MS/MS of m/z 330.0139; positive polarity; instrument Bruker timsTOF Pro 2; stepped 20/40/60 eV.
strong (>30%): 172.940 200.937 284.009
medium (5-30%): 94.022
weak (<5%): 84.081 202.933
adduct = [M+H]+
precursor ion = C13H14BrFNO3+
fragments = 284.009 C12H12BrFNO+; 200.937 C7H3BrFO+; 172.940 C6H3BrF+
neutral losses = CH2O2 (formic acid (or H2O + CO)) to 284.009
formula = C13H13BrFNO3
smiles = O=C(NC1(C(=O)O)CCCC1)c1cc(F)ccc1Br
